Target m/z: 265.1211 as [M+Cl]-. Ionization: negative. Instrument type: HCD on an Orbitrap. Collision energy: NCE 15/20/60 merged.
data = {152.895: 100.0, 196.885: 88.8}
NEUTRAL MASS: 230.1518
CANDIDATE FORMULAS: C12H22O4 (-0.5 ppm)
FORMULA: C12H22O4
